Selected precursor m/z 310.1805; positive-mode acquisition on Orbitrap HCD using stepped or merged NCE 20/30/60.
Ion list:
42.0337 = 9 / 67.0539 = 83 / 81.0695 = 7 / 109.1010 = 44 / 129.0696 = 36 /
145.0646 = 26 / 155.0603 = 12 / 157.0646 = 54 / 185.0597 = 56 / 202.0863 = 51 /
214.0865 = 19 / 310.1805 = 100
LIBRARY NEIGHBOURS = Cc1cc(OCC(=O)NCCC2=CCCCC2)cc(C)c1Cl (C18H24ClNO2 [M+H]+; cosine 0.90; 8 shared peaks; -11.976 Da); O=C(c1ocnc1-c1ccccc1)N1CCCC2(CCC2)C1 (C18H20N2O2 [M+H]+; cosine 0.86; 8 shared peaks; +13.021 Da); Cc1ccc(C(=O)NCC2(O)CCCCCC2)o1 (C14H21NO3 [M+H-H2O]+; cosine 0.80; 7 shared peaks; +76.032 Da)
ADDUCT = [M+H]+
NEUTRAL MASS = 309.1729
FORMULA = C20H23NO2
FRAGMENTS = 185.0597 C12H9O2+; 157.0646 C11H9O+; 67.0539 C5H7+
SMILES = O=C(COc1ccc2ccccc2c1)NCCC1=CCCCC1
